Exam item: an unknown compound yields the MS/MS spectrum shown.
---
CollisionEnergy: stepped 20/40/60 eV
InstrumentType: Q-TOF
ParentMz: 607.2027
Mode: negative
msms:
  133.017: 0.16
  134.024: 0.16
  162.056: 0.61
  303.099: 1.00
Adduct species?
[2M-H]-
From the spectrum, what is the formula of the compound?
C15H16N2O5
Translate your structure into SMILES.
CCOc1cc(C#N)ccc1OC1CCN(CC(=O)O)C1=O
